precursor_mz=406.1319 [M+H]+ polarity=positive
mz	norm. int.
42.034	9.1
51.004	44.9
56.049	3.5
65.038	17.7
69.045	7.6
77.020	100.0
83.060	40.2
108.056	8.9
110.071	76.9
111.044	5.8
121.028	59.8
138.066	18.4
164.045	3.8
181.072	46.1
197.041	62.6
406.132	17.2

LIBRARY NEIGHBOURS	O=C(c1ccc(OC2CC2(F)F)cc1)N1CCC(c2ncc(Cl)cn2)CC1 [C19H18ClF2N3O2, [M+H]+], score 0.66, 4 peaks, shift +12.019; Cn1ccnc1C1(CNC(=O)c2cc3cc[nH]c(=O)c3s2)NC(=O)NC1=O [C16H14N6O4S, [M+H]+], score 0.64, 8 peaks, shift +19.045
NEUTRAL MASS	405.1249
CANDIDATE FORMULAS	C18H17F2N5O4 (-0.6 ppm), C15H30Cl2NO5P (+1.9 ppm), C11H23ClF2N7O3P (-2.6 ppm), C12H26F2N5O2PS2 (+3.1 ppm); 75 CHNOPSFCl formulas within 5 ppm
FORMULA	C18H17F2N5O4
SMILES	Cn1ccnc1C1(CNC(=O)c2ccc(OC3CC3(F)F)cc2)NC(=O)NC1=O
INSTRUMENT	Orbitrap ID-X, MSn scans merged into one pseudo-MS2
COLLISION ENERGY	NCE 20/30/40/60 merged
